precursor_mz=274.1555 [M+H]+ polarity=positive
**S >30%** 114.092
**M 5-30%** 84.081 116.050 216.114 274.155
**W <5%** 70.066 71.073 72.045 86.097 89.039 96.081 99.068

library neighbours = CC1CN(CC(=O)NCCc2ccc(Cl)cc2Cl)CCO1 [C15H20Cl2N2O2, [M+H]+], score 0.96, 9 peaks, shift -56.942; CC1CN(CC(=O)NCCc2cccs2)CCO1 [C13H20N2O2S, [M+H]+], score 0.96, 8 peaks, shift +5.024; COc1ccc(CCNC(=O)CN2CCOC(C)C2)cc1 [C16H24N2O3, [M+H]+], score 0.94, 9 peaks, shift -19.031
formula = C15H19N3O2
precursor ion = C15H20N3O2+
smiles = CC1CN(CC(=O)NCc2cccc(C#N)c2)CCO1
instrument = Bruker timsTOF Pro 2
collision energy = stepped 20/40/60 eV
ccs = 172.4
